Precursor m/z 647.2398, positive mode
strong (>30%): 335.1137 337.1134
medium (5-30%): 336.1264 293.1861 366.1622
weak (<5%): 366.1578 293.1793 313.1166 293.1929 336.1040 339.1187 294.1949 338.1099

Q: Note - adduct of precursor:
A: [2M+Na]+
Q: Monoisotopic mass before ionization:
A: 312.1241
Q: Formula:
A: C15H21ClN2O3
Q: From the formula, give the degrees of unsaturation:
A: 6
Q: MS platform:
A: Bruker timsTOF Pro 2
Q: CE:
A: 20 eV
Q: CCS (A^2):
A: 246.2
